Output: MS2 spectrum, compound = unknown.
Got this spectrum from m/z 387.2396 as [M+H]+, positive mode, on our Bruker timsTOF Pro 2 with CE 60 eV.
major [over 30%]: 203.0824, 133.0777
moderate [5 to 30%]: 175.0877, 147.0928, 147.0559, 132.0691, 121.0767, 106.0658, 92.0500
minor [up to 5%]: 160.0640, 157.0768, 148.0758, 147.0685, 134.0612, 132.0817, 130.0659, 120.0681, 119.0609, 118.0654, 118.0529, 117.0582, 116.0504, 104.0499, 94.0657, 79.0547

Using [M+H]+, the arithmetic 387.2396 - 1.0073 gives 386.2323 Da for M.
How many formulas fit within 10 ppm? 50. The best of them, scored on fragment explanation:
C21H30N4O3 +1.4 ppm, 72%
C11H28F2N10O3 +2.4 ppm, 67%
C14H27FN10O2 +5.4 ppm, 62%
Fragments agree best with C21H30N4O3, which has 9 rings plus double bonds and a +1.4 ppm error.
Given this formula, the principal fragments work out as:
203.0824 C11H11N2O2+, loss of C10H20N2O
175.0877 C10H11N2O+, loss of C11H20N2O2
147.0928 C9H11N2+, loss of C12H20N2O3
133.0777 C8H9N2+, loss of C13H22N2O3
121.0767 C7H9N2+, loss of C14H22N2O3
106.0658 C7H8N+, loss of C14H23N3O3
92.0500 C6H6N+, loss of C15H25N3O3
Conclusion: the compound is CN1CCC(=O)Nc2cc(C(=O)N3CCN(CC4CCOCC4)CC3)ccc21, formula C21H30N4O3.
